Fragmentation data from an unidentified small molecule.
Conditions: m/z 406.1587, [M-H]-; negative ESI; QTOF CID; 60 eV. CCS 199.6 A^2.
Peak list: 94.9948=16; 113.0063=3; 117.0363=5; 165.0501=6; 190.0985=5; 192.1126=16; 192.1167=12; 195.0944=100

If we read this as [M-H]-, the neutral should be 406.1587 + 1.0073 = 407.1660 Da.
129 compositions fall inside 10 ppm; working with C23H25N3O2S (-1.9 ppm; RDBE 13).
Product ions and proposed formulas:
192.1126 C10H14N3O-, loss of C13H10OS
190.0985 C10H12N3O-, loss of C13H12OS
94.9948 C5H3S-, loss of C18H21N3O2
Taken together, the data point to O=C(NC1CCCN(C(=O)Cc2ccccc2)C1)c1cccn1Cc1cccs1 (C23H25N3O2S).
